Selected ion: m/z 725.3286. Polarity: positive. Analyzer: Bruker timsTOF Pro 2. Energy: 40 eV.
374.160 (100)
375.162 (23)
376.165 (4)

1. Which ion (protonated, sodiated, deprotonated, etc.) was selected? [2M+Na]+
2. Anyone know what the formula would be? C19H21N5O2
3. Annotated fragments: 374.160 C19H21N5NaO2+
